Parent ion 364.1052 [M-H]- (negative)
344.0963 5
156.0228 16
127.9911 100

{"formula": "C15H19ClF3N3O2", "neutral_losses": "FH (hydrogen fluoride) to 344.0963", "groups": "amide; tertiary amine; pyridine; piperidine; trifluoromethyl; aryl chloride", "smiles": "CCOc1ncc(C(=O)NC2CCCN(CC(F)(F)F)C2)cc1Cl", "instrument": "Bruker timsTOF Pro 2", "collision_energy": "40 eV", "ccs": "187.1"}
